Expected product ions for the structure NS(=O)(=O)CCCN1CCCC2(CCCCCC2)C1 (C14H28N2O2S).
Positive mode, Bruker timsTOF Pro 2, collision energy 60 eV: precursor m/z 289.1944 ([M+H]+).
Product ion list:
# large (> 30 %)
81.0700 [C6H9+],67.0546 [C5H7+],95.0861 [C7H11+],79.0547 [C6H7+],166.1599 [C11H20N+],122.0280 [C3H8NO2S+],134.0273 [C4H8NO2S+]
# medium (5–30 %)
109.1015 [C8H13+],79.9804 [H2NO2S+],93.0704 [C7H9+],70.0657 [C4H8N+],180.1755 [C12H22N+]
CCS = 165.8
